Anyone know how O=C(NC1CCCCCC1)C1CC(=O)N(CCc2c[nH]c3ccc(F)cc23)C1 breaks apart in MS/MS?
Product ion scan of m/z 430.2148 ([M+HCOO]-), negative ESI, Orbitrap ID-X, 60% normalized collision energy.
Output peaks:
41.9980 111
44.9976 144
98.0240 56
160.0556 128
166.1225 120
177.0821 41
189.0820 34
194.1173 999
223.1437 213
